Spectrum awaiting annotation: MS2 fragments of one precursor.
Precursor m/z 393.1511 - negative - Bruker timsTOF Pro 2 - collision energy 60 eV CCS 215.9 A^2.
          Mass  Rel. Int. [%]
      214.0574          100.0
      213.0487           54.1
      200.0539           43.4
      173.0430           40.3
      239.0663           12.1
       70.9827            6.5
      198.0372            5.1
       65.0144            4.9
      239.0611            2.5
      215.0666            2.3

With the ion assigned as [M-H]-, the free molecule has mass 393.1511 + 1.0073 = 394.1584.
Accurate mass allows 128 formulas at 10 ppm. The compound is C20H22N6OS (+2.0 ppm, 13 rings plus double bonds).
Candidate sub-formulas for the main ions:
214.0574 C12H10N2S-, loss of C8H11N4O
213.0487 C12H9N2S-, loss of C8H12N4O
200.0539 C12H10NS-, loss of C8H11N5O
198.0372 C12H8NS-, loss of C8H13N5O
65.0144 C3HN2-, loss of C17H20N4OS
Q: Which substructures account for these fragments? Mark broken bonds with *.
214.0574 *Nc1nc(-c2ccc3c(c2)CCC3)cs1
213.0487 *Nc1nc(-c2ccc3c(c2)CCC3)cs1
200.0539 *c1nc(-c2ccc3c(c2)CCC3)cs1
198.0372 *c1nc(-c2ccc3c(c2)CCC3)cs1
Record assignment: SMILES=O=C(Nc1nc(-c2ccc3c(c2)CCC3)cs1)c1cn(C2CCNCC2)nn1; formula=C20H22N6OS
